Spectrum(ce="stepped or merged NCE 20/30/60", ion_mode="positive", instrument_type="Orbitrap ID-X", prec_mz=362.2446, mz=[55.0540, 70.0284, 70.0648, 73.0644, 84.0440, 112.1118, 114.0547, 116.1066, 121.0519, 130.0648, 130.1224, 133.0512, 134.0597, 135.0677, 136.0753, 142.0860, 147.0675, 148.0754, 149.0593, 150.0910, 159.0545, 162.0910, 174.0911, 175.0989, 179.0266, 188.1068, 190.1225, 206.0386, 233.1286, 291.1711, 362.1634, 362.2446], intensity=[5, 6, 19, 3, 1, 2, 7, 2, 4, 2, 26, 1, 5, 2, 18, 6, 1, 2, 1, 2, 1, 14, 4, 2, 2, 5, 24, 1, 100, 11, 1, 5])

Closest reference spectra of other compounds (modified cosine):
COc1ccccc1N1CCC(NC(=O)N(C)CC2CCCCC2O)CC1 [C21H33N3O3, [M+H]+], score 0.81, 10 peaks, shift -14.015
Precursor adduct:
[M+H]+
Neutral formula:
C20H31N3O3
Report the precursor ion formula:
C20H32N3O3+
Which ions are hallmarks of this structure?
70.0648 = pyrrolinium (proline/pyrrolidine immonium)
What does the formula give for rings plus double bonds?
7
Enter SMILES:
COc1ccccc1N1CCC(NC(=O)N2CCCC2CC(C)O)CC1
